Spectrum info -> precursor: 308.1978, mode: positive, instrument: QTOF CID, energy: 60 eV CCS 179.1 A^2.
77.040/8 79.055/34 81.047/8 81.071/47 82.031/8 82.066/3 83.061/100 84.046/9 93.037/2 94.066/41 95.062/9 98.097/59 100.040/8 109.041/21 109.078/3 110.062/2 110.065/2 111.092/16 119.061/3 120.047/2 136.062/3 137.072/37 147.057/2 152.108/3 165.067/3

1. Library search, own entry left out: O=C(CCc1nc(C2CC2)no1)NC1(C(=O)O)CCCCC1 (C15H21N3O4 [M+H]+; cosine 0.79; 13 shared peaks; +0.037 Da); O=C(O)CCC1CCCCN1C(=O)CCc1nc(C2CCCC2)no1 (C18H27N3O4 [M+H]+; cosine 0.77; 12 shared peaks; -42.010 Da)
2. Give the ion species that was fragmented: [M+H]+
3. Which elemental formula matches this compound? C16H25N3O3
4. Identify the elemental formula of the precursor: C16H26N3O3+
5. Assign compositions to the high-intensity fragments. 98.097 C6H12N+, 83.061 C4H7N2+, 81.071 C6H9+
6. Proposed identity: 3-(3-cyclopentyl-1,2,4-oxadiazol-5-yl)-N-[(1S,2S)-2-hydroxycyclohexyl]propanamide
7. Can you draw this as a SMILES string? O=C(CCc1nc(C2CCCC2)no1)NC1CCCCC1O
